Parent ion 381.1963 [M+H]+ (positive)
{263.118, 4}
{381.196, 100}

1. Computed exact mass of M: 380.1889
2. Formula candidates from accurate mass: C26H24N2O (+0.4 ppm), C20H29ClF4 (-1.0 ppm), C16H30FN2O5P (+3.6 ppm), C10H24F4N8O3 (-4.5 ppm); 34 CHNOPSFCl formulas within 5 ppm
3. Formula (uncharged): C26H24N2O
4. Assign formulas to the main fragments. 263.118 C17H15N2O+
5. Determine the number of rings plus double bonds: 16
6. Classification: Quinolines and derivatives / Phenylquinolines
7. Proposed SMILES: CCC(NC(=O)c1c(C)c(-c2ccccc2)nc2ccccc12)c1ccccc1
8. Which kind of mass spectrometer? Orbitrap ID-X
9. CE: NCE 20
